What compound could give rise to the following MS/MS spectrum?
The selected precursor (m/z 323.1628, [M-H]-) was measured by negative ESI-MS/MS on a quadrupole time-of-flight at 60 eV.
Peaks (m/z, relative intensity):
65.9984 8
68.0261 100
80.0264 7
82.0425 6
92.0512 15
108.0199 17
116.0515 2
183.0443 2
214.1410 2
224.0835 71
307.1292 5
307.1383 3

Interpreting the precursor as [M-H]- gives M = 323.1628 + 1.0073, i.e. 324.1701 Da.
33 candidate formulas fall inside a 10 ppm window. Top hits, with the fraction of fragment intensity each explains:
C17H20N6O +0.7 ppm, 99%
C14H21FN6O2 -2.9 ppm, 98%
C14H26F2N2O2S +5.5 ppm, 99%
Rather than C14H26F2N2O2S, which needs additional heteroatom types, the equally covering C17H20N6O is selected (+0.7 ppm, RDBE 11).
The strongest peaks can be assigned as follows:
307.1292 C16H15N6O-, loss of CH4
224.0835 C13H10N3O-, loss of C4H9N3
108.0199 C4H2N3O-, loss of C13H17N3
82.0425 C3H4N3-, loss of C14H15N3O
80.0264 C3H2N3-, loss of C14H17N3O
68.0261 C2H2N3-, loss of C15H17N3O
Interpreted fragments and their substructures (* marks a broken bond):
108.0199 *C(=O)Cn1cncn1
82.0425 *Cn1cncn1
80.0264 *Cn1cncn1
68.0261 *n1cncn1
Compound: CC(C)(C)c1cc(NC(=O)Cn2cncn2)n(-c2ccccc2)n1; Formula: C17H20N6O
